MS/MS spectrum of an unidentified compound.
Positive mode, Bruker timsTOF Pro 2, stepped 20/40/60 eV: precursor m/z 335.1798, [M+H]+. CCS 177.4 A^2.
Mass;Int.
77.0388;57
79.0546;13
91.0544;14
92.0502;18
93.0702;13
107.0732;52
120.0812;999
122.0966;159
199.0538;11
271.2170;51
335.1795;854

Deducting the [M+H]+ adduct from the precursor gives 335.1798 - 1.0073 = 334.1725 Da.
Exam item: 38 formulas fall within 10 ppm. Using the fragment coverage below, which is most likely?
C16H20F2N6 +2.3 ppm, 95%
C18H26N2O2S +3.1 ppm, 99%
C10H22N8O5 +3.6 ppm, 95%
C13H27ClN6S +5.6 ppm, 95%
m/z 271.2170 is explained by C18H26N2O2S as C18H27N2+; no subformula of C16H20F2N6 matches it.
Top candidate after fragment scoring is C18H26N2O2S at +3.1 ppm with RDBE 7.
Fragment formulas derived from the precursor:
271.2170 C18H27N2+, loss of sulfur dioxide (O2S)
122.0966 C8H12N+, loss of C10H15NO2S
120.0812 C8H10N+, loss of C10H17NO2S
107.0732 C7H9N+, loss of C11H18NO2S
77.0388 C6H5+, loss of C12H22N2O2S
Which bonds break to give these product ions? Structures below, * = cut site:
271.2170 *CC12CCC(CC1N(*)Cc1ccc(C)nc1C)C2(C)C
122.0966 *Cc1ccc(C)nc1C
120.0812 *Cc1ccc(C)nc1C
107.0732 *c1ccc(C)nc1C
The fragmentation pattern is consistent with Cc1ccc(CN2C3CC4CCC3(CS2(=O)=O)C4(C)C)c(C)n1, formula C18H26N2O2S.
